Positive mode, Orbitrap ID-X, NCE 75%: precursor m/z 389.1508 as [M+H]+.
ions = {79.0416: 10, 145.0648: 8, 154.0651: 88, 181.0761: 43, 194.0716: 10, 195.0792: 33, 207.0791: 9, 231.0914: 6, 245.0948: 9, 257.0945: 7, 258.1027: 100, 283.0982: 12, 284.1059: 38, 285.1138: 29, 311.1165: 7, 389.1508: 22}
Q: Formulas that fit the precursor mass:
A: C24H16N6 (-0.3 ppm), C16H34ClO2PS2 (+2.3 ppm), C19H26ClFO5 (-4.5 ppm), C20H24ClF3O2 (+4.7 ppm); 64 CHNOPSFCl formulas within 5 ppm
Q: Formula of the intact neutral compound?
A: C24H16N6
Q: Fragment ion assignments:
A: 195.0792 C12H9N3+, 194.0716 C12H8N3+, 79.0416 C5H5N+
Q: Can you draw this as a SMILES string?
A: c1(-c2ccncc2)nc2ccc(-c3ccc4nc(-c5ccncc5)[nH]c4c3)cc2[nH]1
Q: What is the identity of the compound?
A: Ridinilazole
